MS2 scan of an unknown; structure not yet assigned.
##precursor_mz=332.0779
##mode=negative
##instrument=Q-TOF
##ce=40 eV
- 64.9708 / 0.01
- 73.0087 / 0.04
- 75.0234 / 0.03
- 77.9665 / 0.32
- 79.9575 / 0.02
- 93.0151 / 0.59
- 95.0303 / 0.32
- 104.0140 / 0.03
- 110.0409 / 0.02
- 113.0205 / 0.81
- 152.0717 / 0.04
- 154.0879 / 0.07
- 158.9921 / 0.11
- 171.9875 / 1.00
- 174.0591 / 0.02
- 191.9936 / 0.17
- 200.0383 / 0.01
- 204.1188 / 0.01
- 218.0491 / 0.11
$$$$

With [M-H]- as the ion type, we get M = 332.0779 + 1.0073 = 333.0852.
My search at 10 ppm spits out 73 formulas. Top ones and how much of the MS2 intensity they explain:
C13H15F3N3O2P -0.7 ppm, 99%
C14H17F2NO4S +1.6 ppm, 100%
C8H18F2N5O3PS +4.7 ppm, 98%
Explained-intensity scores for C14H17F2NO4S and C13H15F3N3O2P are indistinguishable; the molecular formula is C14H17F2NO4S (+1.6 ppm, RDBE 6).
Fragment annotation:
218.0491 C8H12NO4S-, loss of C6H4F2
191.9936 C6H4F2NO2S-, loss of C8H12O2
171.9875 C6H3FNO2S-, loss of C8H13FO2
113.0205 C6H3F2-, loss of C8H13NO4S
95.0303 C6H4F-, loss of C8H12FNO4S
93.0151 C6H2F-, loss of C8H14FNO4S
77.9665 NO2S-, loss of C14H16F2O2
Fragment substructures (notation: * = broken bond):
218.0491 *S(=O)(=O)NCC1CCC(C(=O)O)CC1
191.9936 *NS(=O)(=O)c1c(F)cccc1F
113.0205 *c1c(F)cccc1F
77.9665 *NS(*)(=O)=O
Hence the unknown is N(CC1CCC(C(=O)O)CC1)S(=O)(=O)c1c(F)cccc1F, corresponding to C14H17F2NO4S.
